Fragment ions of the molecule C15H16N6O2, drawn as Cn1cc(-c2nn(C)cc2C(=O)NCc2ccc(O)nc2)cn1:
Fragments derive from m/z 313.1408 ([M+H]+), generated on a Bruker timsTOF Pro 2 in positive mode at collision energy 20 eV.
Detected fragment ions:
313.142 100 C15H17N6O2+; 206.104 60 C9H12N5O+; 189.078 42 C9H9N4O+; 218.104 5 C10H12N5O+; 108.045 4 C6H6NO+
